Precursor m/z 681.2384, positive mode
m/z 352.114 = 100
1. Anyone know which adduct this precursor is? [2M+Na]+
2. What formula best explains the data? C16H18F3NO3
3. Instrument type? Bruker timsTOF Pro 2
4. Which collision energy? stepped 20/40/60 eV
5. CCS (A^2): 233.4
